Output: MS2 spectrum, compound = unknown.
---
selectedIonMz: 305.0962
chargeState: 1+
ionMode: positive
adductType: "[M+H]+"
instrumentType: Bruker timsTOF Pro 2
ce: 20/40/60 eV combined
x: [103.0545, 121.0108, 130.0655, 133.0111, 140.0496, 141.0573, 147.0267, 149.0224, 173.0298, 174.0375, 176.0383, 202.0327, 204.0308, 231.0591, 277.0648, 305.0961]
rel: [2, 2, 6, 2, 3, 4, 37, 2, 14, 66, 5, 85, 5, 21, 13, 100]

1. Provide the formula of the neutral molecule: C15H16N2O3S
2. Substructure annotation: ester, amide, pyridine, thiophene
3. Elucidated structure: CCOC(=O)CNC(=O)c1ccc(-c2cccs2)nc1C
4. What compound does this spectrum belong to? ethyl 2-{[2-methyl-6-(thiophen-2-yl)pyridin-3-yl]formamido}acetate
